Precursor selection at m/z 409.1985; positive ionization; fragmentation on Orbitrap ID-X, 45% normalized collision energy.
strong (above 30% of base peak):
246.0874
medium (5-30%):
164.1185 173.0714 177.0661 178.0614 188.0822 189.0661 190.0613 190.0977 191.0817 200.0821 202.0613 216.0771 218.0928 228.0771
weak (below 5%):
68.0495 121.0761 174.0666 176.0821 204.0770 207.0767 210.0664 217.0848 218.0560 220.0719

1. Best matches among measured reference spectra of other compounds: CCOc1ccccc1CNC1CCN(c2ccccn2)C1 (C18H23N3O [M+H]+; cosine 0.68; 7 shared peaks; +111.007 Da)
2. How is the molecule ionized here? [M+H]+
3. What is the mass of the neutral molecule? 408.1910
4. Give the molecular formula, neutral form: C21H24N6O3
5. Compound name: 4-{6-METHYL-5-[4-(PYRIDIN-2-YL)PIPERAZINE-1-CARBONYL]FURO[2,3-D]PYRIMIDIN-4-YL}MORPHOLINE
6. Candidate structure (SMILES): Cc1oc2ncnc(N3CCOCC3)c2c1C(=O)N1CCN(c2ccccn2)CC1
